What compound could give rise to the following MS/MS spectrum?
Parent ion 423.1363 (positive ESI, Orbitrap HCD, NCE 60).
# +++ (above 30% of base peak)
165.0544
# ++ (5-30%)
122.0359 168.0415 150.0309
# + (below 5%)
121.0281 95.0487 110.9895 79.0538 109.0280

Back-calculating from [M+H]+, 423.1363 - 1.0073 yields a neutral mass of 422.1290 Da.
115 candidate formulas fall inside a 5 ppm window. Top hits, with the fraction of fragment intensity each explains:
C17H23N6O3PS +0.1 ppm, 100%
C18H23ClN6O2S -0.4 ppm, 100%
C19H26F3O3PS -0.5 ppm, 100%
C15H26N4O6S2 -0.8 ppm, 100%
C23H22N2O4S -2.4 ppm, 100%
Spectrum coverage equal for C23H22N2O4S and C15H26N4O6S2. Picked C23H22N2O4S, -2.4 ppm, RDBE 14.
Identify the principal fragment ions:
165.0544 C9H9O3+, loss of C14H14N2OS
150.0309 C8H6O3+, loss of C15H17N2OS
122.0359 C7H6O2+, loss of C16H17N2O2S
121.0281 C7H5O2+, loss of C16H18N2O2S
95.0487 C6H7O+, loss of C17H16N2O3S
Fragment-to-structure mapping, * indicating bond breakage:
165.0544 *C(=O)c1cccc(OC)c1OC
Assigned: 2,3-dimethoxy-N-[1-(thiophene-2-carbonyl)-1,2,3,4-tetrahydroquinolin-7-yl]benzamide / C23H22N2O4S / COc1cccc(C(=O)Nc2ccc3c(c2)N(C(=O)c2cccs2)CCC3)c1OC
